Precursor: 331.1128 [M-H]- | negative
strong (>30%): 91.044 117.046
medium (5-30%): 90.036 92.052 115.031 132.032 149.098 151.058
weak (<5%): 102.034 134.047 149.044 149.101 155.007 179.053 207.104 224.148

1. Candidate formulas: C9H22ClFN6O2S (+1.0 ppm), C17H18ClFN4 (-1.0 ppm), C17H20N2O3S (+1.8 ppm), C12H26FO5PS (-6.6 ppm), C11H25ClN2O5S (+8.4 ppm); 74 CHNOPSFCl formulas within 10 ppm
2. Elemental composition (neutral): C17H20N2O3S
3. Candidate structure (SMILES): Cc1cc(C)c(C)c(S(=O)(=O)Nc2ccccc2C(N)=O)c1C
4. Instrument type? Bruker timsTOF Pro 2
5. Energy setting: 60 eV
6. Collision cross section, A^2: 175.6
